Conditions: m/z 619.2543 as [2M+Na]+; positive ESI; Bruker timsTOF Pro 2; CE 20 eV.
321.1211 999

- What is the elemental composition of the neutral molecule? C17H18N2O3
- Precursor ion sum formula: C34H36N4NaO6+
